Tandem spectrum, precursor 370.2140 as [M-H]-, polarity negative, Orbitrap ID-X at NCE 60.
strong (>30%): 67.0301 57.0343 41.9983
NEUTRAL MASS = 371.2209
FORMULA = C21H29N3O3
DIAGNOSTIC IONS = 41.9983 = cyanate
SMILES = CC(C)OCc1ccccc1CC(=O)NC1CC(Cn2cccn2)CC1O
